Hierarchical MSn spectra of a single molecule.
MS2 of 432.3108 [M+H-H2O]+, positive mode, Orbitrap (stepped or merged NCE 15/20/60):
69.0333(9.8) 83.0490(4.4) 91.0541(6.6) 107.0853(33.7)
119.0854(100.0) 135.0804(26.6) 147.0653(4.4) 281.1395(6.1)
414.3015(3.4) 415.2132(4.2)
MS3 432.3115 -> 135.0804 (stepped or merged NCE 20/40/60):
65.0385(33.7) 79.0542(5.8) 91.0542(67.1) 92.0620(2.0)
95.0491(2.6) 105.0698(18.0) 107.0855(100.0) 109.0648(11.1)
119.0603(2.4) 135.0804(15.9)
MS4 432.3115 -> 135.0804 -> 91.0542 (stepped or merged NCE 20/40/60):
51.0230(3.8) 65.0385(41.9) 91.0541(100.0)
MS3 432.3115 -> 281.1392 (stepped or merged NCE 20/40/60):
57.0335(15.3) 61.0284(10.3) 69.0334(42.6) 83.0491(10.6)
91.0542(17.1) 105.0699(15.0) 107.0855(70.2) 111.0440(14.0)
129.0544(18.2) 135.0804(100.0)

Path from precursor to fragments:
C26H42NO4+ -(C17H31NO3)-> C9H11O+ -(C2H4O)-> C7H7+
Q: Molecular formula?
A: C26H43NO5
Q: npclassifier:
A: Terpenoids; Steroids; Cholane steroids
Q: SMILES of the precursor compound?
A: C1CC2CC(O)CCC2(C)C2CC(O)C3(C)C(C(C)CCC(=O)NCC(=O)O)CCC3C12
Q: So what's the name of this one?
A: Glycodeoxycholic acid
Q: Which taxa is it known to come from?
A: Streptomyces nigra, Caenorhabditis elegans
